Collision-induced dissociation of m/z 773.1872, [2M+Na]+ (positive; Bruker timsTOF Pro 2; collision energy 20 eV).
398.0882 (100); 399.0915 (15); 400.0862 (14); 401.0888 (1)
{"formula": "C18H18ClN3O4"}
